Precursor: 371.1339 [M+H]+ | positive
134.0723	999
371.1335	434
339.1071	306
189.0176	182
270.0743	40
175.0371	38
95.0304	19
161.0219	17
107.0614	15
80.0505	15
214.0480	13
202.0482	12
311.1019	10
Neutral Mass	370.1253
Formula	C16H17F3N4O3
Precursor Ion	C16H18F3N4O3+
Neutral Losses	CH4O (methanol) to 339.1071
Smiles	COCc1nc2n(n1)CC(NC(=O)c1ccc(OC(F)(F)F)cc1)CC2
Instrument	Bruker timsTOF Pro 2
Collision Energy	20/40/60 eV combined
Ccs	187.6
